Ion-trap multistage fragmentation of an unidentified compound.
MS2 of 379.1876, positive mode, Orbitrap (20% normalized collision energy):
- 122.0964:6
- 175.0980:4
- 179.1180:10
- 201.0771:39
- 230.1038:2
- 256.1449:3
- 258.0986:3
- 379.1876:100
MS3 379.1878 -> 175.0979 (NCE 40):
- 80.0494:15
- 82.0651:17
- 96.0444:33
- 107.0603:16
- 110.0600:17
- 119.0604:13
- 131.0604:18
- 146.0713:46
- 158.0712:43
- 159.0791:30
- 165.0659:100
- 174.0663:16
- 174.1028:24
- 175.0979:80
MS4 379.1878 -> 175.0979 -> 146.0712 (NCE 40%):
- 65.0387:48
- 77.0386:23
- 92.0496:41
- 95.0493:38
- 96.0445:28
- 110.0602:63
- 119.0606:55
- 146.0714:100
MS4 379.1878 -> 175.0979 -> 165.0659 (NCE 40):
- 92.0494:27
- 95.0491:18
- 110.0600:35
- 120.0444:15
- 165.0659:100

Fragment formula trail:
C20H23N6O2+ -(C11H12N2O2)-> C9H11N4+ -(CH3N)-> C8H8N3+
Precursor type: [M+H]+
Empirical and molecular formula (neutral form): C20H22N6O2
Predicted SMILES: Cc1cccc(C)c1NC(=O)CNC(=O)NCc1ccnc(-n2ccnc2)c1
